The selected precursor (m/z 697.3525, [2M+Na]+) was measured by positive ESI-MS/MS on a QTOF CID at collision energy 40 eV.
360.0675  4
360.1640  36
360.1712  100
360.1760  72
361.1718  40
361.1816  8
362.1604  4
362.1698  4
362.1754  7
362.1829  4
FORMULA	C17H27N3O2S
